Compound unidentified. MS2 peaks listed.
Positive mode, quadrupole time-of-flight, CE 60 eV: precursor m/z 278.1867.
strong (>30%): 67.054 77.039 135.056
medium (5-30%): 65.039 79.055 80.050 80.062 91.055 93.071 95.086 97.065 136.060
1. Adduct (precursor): [M+H]+
2. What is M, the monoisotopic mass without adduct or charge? 277.1790
3. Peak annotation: 135.056 C7H7N2O+, 95.086 C7H11+, 93.071 C7H9+, 91.055 C7H7+, 80.062 C6H8+, 79.055 C6H7+, 67.054 C5H7+, 65.039 C5H5+
4. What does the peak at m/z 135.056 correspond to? C7H7N2O+
5. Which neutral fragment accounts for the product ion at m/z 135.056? C8H17NO
6. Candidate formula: C15H23N3O2
7. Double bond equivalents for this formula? 6
8. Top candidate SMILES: COC1(C)CC(NC(=O)c2n[nH]c3c2CCC3)C1(C)C
